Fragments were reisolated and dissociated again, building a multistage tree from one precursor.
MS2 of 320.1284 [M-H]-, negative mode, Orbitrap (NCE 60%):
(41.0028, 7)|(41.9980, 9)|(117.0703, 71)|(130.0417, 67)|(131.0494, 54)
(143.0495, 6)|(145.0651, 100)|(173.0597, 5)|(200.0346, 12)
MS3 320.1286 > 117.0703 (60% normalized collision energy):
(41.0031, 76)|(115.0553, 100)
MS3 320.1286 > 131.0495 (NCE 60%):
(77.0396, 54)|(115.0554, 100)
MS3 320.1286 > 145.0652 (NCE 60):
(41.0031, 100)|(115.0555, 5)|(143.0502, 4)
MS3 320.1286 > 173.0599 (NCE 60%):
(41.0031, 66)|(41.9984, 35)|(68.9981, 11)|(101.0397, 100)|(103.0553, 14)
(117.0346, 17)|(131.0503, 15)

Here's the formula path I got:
C20H18NO3- -(C11H9NO3)-> C9H9-
C20H18NO3- -(C11H11NO2)-> C9H7O-
C20H18NO3- -(C10H9NO2)-> C10H9O-
C20H18NO3- -(C9H9NO)-> C11H9O2-
1. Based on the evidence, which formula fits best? C20H19NO3
2. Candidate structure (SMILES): CC(=O)C1=C(O)C(=O)N(C(C)c2ccccc2)C1c1ccccc1
